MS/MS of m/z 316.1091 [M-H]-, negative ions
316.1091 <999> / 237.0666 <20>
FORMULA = C19H15N3O2
SMILES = O=C(Nc1ccc(NC(=O)c2cccnc2)cc1)c1ccccc1
INSTRUMENT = Orbitrap ID-X
COLLISION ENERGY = 20% (normalized)
